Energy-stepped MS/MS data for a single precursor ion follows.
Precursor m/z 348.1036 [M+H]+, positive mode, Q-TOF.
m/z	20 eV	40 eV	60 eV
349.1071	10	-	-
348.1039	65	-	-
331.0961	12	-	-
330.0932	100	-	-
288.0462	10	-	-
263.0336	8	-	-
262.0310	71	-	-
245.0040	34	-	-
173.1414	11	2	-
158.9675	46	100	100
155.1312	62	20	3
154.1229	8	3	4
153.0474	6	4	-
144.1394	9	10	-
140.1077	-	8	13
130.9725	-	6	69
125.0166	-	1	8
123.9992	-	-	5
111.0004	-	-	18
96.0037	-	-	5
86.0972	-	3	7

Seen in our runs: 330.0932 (C15H21ClNO3S+) tops the low-energy scan, 158.9675 (C6H4ClOS+) tops the high-energy scan.
formula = C15H22ClNO4S
smiles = CC(C)(C(=O)NC(C)C(C)CO)S(=O)(=O)c1ccc(Cl)cc1
